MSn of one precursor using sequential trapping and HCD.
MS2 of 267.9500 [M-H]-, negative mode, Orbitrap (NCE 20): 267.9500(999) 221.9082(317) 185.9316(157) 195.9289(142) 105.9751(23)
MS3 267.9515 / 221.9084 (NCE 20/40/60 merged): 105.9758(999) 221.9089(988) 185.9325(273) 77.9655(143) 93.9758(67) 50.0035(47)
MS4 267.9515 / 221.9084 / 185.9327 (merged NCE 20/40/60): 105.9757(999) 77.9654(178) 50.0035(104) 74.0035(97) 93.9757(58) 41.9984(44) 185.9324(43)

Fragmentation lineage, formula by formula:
C7H7ClNO4S2-, minus C2H6O gives C5HClNO3S2-, minus ClH gives C5NO3S2-
formula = C7H8ClNO4S2
smiles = O=S(=O)(NC(=O)OCC)c1ccc(Cl)s1
